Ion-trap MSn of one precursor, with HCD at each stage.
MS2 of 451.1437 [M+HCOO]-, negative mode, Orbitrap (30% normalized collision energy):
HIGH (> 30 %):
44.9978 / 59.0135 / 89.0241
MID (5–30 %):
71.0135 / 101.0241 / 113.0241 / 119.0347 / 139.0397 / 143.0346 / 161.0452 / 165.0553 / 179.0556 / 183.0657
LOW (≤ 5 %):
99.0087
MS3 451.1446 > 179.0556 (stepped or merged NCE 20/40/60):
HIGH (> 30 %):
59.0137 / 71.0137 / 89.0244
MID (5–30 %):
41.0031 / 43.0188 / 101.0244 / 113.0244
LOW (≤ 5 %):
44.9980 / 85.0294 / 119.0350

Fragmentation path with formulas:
C18H27O13- -(C12H16O7)-> C6H11O6-
{"formula": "C17H26O11", "smiles": "CC(=O)OC1(C)CC(O)C2(O)C=COC(OC3OC(CO)C(O)C(O)C3O)C12", "name": "8-O-Acetylharpagide"}
